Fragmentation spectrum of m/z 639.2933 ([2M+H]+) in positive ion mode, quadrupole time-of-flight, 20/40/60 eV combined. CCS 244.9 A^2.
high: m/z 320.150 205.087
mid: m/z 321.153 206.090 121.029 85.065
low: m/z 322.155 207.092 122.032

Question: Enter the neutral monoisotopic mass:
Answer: 319.1420
Question: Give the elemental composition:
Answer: C17H21NO5
Question: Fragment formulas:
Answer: 320.150 C17H22NO5+, 205.087 C12H13O3+, 121.029 C7H5O2+, 85.065 C5H9O+
Question: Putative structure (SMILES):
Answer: O=C(O)C1CCCN1C(=O)c1ccc(OCC2CCCO2)cc1
Question: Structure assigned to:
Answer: (2R)-1-{4-[(oxolan-2-yl)methoxy]benzoyl}pyrrolidine-2-carboxylic acid
